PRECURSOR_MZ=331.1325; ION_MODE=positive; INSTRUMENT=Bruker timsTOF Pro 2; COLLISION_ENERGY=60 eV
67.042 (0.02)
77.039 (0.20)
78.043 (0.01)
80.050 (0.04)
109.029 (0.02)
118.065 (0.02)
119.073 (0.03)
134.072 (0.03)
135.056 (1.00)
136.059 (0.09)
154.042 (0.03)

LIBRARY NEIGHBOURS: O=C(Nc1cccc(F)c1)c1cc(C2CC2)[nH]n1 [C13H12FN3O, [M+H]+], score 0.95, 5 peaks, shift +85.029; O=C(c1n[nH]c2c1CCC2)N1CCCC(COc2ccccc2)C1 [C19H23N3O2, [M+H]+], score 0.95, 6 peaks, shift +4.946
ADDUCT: [M+H]+
NEUTRAL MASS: 330.1247
CANDIDATE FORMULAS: C12H16F2N6O3 (+0.1 ppm), C17H19ClN4O (+1.5 ppm), C9H17F3N6O4 (-3.4 ppm), C13H25F2O3PS (+6.7 ppm), C12H16F6N4 (-8.2 ppm); 64 CHNOPSFCl formulas within 10 ppm
FORMULA: C17H19ClN4O
SMILES: O=C(c1n[nH]c2c1CCC2)N1CCN(c2ccc(Cl)cc2)CC1
